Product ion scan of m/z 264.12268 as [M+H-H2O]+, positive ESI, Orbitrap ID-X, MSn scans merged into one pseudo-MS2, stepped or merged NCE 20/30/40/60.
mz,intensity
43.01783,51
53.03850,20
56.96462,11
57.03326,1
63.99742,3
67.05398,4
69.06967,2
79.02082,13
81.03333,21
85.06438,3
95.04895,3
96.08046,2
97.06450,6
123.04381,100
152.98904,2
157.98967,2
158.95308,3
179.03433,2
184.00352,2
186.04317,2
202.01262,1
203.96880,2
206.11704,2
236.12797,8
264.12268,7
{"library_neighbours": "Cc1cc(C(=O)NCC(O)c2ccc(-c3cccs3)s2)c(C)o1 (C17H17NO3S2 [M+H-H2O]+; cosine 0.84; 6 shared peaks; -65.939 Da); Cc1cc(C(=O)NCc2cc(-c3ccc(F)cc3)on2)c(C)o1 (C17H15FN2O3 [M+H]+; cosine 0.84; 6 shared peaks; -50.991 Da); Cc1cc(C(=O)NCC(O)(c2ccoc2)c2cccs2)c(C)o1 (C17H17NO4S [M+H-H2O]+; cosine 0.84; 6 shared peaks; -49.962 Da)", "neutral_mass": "281.1263", "formula": "C14H19NO5", "fragments": "236.12797 C13H18NO3+, 123.04381 C7H7O2+, 97.06450 C6H9O+, 85.06438 C5H9O+, 81.03333 C5H5O+, 67.05398 C5H7+, 53.03850 C4H5+, 43.01783 C2H3O+", "neutral_losses": "CO (carbon monoxide) to 236.12797", "smiles": "Cc1cc(C(=O)NCC2(C(=O)O)CCOCC2)c(C)o1"}
